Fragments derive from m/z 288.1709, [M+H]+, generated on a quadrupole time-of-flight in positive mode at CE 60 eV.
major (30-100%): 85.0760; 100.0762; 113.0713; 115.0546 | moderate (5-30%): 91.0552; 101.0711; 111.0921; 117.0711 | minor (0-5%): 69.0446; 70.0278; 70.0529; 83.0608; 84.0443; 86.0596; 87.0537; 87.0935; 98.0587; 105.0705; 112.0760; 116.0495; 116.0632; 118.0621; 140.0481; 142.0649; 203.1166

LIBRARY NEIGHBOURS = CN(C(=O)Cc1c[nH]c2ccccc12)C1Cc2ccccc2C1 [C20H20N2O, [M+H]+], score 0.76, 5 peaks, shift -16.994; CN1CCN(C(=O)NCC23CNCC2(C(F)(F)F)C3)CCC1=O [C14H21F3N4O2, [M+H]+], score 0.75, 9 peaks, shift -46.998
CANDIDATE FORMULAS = C7H23FN7O2P (+0.5 ppm), C16H21N3O2 (+0.9 ppm), C11H21F4N3O (+5.4 ppm); 14 CHNOPSFCl formulas within 10 ppm
FORMULA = C16H21N3O2
PRECURSOR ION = C16H22N3O2+
RDBE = 8
SMILES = c1cccc(C2CC2NC(=O)N2CCC(=O)N(C)CC2)c1
